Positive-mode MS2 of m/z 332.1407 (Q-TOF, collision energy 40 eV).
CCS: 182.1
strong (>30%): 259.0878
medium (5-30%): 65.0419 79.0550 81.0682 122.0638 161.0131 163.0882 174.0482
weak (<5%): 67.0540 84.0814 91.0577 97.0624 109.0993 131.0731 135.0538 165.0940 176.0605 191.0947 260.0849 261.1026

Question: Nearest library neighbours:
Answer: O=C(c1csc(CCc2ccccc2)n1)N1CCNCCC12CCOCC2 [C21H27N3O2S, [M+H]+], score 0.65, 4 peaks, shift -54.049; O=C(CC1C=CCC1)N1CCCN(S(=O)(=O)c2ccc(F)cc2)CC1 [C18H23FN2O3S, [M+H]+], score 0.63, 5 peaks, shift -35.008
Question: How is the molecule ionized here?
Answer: [M+Na]+
Question: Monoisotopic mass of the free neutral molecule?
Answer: 309.1511
Question: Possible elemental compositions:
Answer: C15H23N3O2S (+1.2 ppm), C12H24FN3O3S (-2.5 ppm), C13H28NO3PS (-4.1 ppm), C20H20FNO (-4.6 ppm), C16H24NO3P (+6.8 ppm); 27 CHNOPSFCl formulas within 10 ppm
Question: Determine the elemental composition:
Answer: C15H23N3O2S
Question: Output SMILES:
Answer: O=C(NC1(C(=O)N(C)C)CCCCC1)c1nc(C)sc1C
